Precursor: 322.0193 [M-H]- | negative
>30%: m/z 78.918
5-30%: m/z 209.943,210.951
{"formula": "C13H14BrN3O2", "precursor_ion": "C13H13BrN3O2-", "diagnostic_ions": "78.918 = bromide", "smiles": "c1(NCC2(CC(N)=O)CC2)nc2cc(Br)ccc2o1", "instrument": "Bruker timsTOF Pro 2", "collision_energy": "60 eV", "ccs": "190.8"}
